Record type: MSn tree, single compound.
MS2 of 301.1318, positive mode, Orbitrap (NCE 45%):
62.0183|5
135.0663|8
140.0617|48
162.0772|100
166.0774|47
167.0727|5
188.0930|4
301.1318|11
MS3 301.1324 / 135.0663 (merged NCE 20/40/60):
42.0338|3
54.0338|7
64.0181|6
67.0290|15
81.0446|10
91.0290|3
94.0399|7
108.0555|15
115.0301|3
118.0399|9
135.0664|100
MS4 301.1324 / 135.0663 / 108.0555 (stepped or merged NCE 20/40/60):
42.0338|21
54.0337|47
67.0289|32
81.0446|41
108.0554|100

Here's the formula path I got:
C13H14FN8+, minus C7H7FN4 gives C6H7N4+, minus CHN gives C5H6N3+
Q: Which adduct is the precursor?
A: [M+H]+
Q: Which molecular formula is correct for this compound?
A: C13H13FN8
Q: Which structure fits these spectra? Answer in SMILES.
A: C1CN(c2ncnc3nc[nH]c23)CCN1c1ncc(F)cn1
